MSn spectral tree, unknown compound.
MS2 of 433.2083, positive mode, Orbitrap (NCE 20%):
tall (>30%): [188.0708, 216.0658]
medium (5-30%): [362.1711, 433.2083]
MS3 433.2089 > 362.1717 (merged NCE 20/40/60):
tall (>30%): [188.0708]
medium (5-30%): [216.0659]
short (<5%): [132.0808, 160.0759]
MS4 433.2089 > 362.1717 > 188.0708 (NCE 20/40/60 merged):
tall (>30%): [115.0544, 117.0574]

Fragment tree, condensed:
C21H29N4O6+ -(C3H5NO)-> C18H24N3O5+ -(C7H14N2O3)-> C11H10NO2+
Precursor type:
[M+H]+
State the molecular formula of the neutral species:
C21H28N4O6
What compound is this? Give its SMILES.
Cc1c(CC(=O)NCCCCC(NC(=O)C(C)N)C(=O)O)c(=O)oc2cc(N)ccc12
Give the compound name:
D-Ala-Lys-AMCA
